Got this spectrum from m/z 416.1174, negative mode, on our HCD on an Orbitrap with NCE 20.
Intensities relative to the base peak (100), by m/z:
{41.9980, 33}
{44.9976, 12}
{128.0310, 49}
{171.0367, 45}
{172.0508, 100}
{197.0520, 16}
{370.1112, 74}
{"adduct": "[M+HCOO]-", "formula": "C18H15F2N5O2", "smiles": "O=C(NCCn1nc(-c2cccnc2)ccc1=O)Nc1ccc(F)cc1F"}
